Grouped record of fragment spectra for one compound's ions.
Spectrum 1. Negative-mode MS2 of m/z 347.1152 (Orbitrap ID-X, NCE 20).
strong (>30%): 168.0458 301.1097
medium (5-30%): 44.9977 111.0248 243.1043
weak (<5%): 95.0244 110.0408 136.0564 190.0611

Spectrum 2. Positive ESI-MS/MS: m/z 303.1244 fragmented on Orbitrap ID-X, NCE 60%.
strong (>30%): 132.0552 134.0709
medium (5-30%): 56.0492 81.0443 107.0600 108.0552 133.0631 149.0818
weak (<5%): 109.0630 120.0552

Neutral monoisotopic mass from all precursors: 302.1170 from 347.1152 as [M+HCOO]-; 302.1171 from 303.1244 as [M+H]+.
Determine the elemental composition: C15H15FN4O2
Identify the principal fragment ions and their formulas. from the [M+H]+ precursor, 134.0709 C7H8N3+, 133.0631 C7H7N3+, 132.0552 C7H6N3+, 108.0552 C5H6N3+, 107.0600 C6H7N2+
Give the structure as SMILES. O=C(COc1ccc(F)cc1)NC1CN(c2cnccn2)C1
Known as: 2-(4-fluorophenoxy)-N-[1-(pyrazin-2-yl)azetidin-3-yl]acetamide
